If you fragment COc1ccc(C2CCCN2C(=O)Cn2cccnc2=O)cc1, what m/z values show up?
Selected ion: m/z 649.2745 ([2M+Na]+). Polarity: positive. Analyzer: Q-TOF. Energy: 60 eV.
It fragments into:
111.056 <32> / 121.067 <48> / 137.036 <137> / 163.114 <32> / 176.106 <102> / 193.003 <392> / 318.086 <348> / 336.132 <999>
Ion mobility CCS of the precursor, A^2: 236.8
